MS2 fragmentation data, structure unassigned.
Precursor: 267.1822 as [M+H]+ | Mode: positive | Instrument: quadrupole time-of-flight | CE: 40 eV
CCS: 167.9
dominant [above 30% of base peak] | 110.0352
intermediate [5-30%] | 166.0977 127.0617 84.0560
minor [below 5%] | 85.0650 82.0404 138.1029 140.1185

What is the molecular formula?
C13H22N4O2
Does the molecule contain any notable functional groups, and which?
urea; pyrazole
Compound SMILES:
c1(NC(=O)NC2(C)CCOC2)cnn(CC(C)C)c1
